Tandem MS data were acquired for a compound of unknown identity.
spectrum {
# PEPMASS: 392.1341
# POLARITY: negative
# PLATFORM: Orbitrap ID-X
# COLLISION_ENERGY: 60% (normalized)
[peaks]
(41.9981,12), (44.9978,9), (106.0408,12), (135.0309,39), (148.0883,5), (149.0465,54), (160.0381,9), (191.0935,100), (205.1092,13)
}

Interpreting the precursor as [M-H]- gives M = 392.1341 + 1.0073, i.e. 393.1414 Da.
Exam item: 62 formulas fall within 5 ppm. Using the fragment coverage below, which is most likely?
C13H24N5O7P +0.1 ppm, 100%
C18H18F3N5O2 +0.3 ppm, 100%
C14H24ClN5O6 -0.3 ppm, 100%
C15H19F4N5O3 -2.6 ppm, 100%
The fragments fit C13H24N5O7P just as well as C18H18F3N5O2, but the true formula is C18H18F3N5O2 (+0.3 ppm, RDBE 11).
Taking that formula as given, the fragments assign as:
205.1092 C10H13N4O-, loss of C8H4F3NO
191.0935 C9H11N4O-, loss of C9H6F3NO
149.0465 C6H5N4O-, loss of C12H12F3NO
135.0309 C5H3N4O-, loss of C13H14F3NO
41.9981 CNO-, loss of C17H17F3N4O; cyanate
Proposed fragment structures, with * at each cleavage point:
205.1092 *Cn1cnc2c(cnn2C(C)(C)C)c1=O
191.0935 *n1cnc2c(cnn2C(C)(C)C)c1=O
149.0465 *Cn1cnc2c(cnn2*)c1=O
135.0309 *n1cnc2c(cnn2*)c1=O
Taken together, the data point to CC(C)(C)n1ncc2c(=O)n(CC(=O)Nc3ccccc3C(F)(F)F)cnc21 (C18H18F3N5O2).
